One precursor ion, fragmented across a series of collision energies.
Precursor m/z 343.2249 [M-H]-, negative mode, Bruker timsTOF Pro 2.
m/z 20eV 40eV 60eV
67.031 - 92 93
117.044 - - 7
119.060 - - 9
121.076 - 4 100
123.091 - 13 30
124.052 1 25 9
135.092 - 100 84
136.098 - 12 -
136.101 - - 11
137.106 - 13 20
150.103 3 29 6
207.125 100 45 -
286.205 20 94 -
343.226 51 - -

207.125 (C10H15N4O-) dominates at low energy and 121.076 (C7H9N2-) at high energy.
{"fragments": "286.205 C16H24N5-; 207.125 C10H15N4O-; 150.103 C8H12N3-; 137.106 C8H13N2-; 136.101 C8H12N2-; 135.092 C8H11N2-; 124.052 C5H6N3O-; 123.091 C7H11N2-", "formula": "C18H28N6O", "smiles": "CNC(=O)c1ccn(C2CCCN(Cc3c[nH]nc3C(C)(C)C)C2)n1"}
